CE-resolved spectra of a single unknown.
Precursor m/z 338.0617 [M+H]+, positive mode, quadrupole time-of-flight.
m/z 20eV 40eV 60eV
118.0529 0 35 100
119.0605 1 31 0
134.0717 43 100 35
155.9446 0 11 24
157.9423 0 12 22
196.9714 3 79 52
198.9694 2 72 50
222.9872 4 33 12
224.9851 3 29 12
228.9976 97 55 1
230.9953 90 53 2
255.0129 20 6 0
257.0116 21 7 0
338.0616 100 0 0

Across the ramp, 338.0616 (C13H17BrN5O+) is the base peak at the low end and 118.0529 (C7H6N2+) at the high end.
{"fragments": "255.0129 C10H12BrN2O+, 228.9976 C8H10BrN2O+, 222.9872 C9H8BrN2+, 196.9714 C7H6BrN2+, 155.9446 C5H3BrN+, 134.0717 C7H8N3+, 119.0605 C7H7N2+, 118.0529 C7H6N2+", "formula": "C13H16BrN5O", "smiles": "COC1CC(c2nc(C)n[nH]2)N(c2ncccc2Br)C1"}
